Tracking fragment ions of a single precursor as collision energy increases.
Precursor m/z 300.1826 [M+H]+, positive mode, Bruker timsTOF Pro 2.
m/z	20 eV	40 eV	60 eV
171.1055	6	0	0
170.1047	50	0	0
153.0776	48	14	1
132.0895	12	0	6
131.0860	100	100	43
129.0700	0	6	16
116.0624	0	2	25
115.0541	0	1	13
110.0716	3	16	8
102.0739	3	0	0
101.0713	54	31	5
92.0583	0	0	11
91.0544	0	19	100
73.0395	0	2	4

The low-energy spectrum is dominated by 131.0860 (C10H11+), the high-energy spectrum by 91.0544 (C7H7+).
{"formula": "C16H21N5O", "smiles": "O=C(NCCCn1cncn1)NC1CCCc2ccccc21"}
